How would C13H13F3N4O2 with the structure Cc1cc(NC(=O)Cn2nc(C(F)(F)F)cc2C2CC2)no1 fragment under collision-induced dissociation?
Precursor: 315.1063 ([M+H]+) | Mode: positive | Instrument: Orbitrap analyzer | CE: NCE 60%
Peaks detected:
54.0338 9 C3H4N+
91.0541 32
99.0552 34 C4H7N2O+
111.0552 17 C5H7N2O+
119.0603 9 C7H7N2+
129.0446 10 C8H5N2+
142.0462 17 C7H6F2N+
149.0321 14 C5H4F3N2+
149.0508 11 C8H6FN2+
167.0425 10
169.0572 100 C8H7F2N2+
189.0634 51 C8H8F3N2+
